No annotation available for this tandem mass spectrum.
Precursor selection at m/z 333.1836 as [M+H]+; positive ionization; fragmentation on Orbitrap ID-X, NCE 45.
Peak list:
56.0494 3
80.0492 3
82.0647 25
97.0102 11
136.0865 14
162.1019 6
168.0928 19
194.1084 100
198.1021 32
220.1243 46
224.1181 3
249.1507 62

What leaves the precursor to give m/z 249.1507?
C3H4N2O
Neutral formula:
C16H21FN6O
Number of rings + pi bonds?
9
Does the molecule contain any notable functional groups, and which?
tertiary amine, aniline nitrogen, piperazine, pyrimidine, aryl fluoride
What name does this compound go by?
2-cyclopropyl-5-fluoro-4-methyl-6-{4-[(5-methyl-1,3,4-oxadiazol-2-yl)methyl]piperazin-1-yl}pyrimidine
Output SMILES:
Cc1nnc(CN2CCN(c3nc(C4CC4)nc(C)c3F)CC2)o1
